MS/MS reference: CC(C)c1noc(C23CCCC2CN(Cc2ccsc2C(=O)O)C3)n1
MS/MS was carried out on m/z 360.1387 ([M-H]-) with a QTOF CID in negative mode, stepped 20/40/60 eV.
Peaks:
123.0143	2
137.0714	3	C7H9N2O-
176.0829	3	C9H10N3O-
191.1188	12	C11H15N2O-
219.0955	8
247.0907	2
274.1021	3	C14H16N3OS-
316.1483	100	C17H22N3OS-
